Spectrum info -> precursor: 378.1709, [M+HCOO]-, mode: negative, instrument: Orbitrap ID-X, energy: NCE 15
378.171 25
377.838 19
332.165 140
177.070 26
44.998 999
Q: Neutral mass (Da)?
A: 333.1722
Q: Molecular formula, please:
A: C14H27N3O4S
Q: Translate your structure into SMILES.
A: CCS(=O)(=O)N1CCN(C(=O)NC2CCOC(C)(C)C2)CC1
